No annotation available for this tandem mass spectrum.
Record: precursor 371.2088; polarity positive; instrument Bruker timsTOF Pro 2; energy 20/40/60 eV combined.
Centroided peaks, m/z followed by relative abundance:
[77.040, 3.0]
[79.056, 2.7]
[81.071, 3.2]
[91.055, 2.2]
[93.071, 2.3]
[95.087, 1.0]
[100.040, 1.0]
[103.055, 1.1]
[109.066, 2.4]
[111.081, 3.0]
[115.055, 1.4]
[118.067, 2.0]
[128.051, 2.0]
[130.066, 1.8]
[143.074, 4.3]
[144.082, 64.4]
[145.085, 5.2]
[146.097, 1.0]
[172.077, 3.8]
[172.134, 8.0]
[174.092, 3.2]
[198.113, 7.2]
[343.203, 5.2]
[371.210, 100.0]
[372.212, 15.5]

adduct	[M+H]+
formula	C20H26N4O3
smiles	Cc1c(CC(=O)N2CCOCC3(CCOCC3)C2)nnn1-c1ccccc1
